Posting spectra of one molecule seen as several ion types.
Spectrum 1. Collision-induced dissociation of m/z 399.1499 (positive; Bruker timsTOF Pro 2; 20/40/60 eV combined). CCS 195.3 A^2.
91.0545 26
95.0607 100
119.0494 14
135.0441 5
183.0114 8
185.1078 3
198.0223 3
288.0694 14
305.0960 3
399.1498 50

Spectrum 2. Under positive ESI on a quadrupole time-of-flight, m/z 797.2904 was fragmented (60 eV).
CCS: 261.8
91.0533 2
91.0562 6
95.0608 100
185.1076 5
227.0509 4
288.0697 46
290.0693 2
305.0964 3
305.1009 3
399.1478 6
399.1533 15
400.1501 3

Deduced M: 398.1426 from 399.1499 as [M+H]+, 398.1416 from 797.2904 as [2M+H]+.
Write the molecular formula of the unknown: C20H22N4O3S. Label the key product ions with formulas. from the [M+H]+ precursor, 288.0694 C15H14NO3S+; 183.0114 C8H7O3S+; 119.0494 C8H7O+; 95.0607 C5H7N2+; 91.0545 C7H7+. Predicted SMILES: Cc1ccc(S(=O)(=O)NCc2ccccc2)cc1C(=O)NC(C)c1ncc[nH]1.
